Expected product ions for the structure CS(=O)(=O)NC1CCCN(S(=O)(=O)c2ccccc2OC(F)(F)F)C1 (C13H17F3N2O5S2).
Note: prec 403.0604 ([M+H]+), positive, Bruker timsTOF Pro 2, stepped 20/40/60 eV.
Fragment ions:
- 308.056:100 C12H13F3NO3S+
- 95.030:54
- 224.983:46 C7H4F3O3S+
- 403.061:20 C13H18F3N2O5S2+
- 254.009:19 C8H7F3NO3S+
- 111.025:17
- 158.018:14
- 158.992:10
- 310.054:8
- 234.003:6 C8H6F2NO3S+
- 123.036:6
Ion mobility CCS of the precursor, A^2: 170.7
